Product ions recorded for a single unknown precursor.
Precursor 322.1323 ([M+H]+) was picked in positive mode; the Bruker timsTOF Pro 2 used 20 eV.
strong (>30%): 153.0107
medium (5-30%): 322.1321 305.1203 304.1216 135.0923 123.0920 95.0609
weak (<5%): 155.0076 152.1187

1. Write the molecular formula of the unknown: C16H20ClN3O2
2. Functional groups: amide, alcohol, benzene ring, pyrazole, aryl chloride
3. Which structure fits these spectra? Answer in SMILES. Cc1ccc(C(=O)NCC(CO)Cc2cnn(C)c2)c(Cl)c1
